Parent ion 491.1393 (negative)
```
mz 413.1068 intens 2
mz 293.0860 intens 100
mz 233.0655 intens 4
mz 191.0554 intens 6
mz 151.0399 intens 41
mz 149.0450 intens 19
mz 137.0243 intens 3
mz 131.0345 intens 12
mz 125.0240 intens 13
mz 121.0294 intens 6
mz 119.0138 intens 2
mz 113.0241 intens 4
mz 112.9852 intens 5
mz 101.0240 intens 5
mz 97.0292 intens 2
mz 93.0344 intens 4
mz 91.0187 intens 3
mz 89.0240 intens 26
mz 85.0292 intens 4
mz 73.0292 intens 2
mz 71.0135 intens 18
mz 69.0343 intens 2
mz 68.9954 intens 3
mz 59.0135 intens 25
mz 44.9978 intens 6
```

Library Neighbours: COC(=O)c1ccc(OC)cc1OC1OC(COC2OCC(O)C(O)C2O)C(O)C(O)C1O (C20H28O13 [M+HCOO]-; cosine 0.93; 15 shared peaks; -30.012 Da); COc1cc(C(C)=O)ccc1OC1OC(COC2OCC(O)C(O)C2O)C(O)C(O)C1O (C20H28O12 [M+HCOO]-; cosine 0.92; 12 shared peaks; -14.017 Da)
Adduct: [M+HCOO]-
Candidate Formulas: C17H32Cl2N2O5S (+0.4 ppm), C19H26O12 (-3.0 ppm), C11H26F4N6O4S2 (+4.0 ppm), C14H29ClFN6O3PS (-4.7 ppm); 130 CHNOPSFCl formulas within 5 ppm
Formula: C19H26O12
Fragments: 293.0860 C11H17O9-; 151.0399 C8H7O3-; 149.0450 C5H9O5-; 89.0240 C3H5O3-; 59.0135 C2H3O2-
Rdbe: 7
Class: Organooxygen compounds / Carbohydrates and carbohydrate conjugates
Name: Gaultherin
Smiles: COC(=O)c1ccccc1OC1OC(COC2OCC(O)C(O)C2O)C(O)C(O)C1O
Instrument: Orbitrap ID-X
Collision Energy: stepped or merged NCE 15/20/60
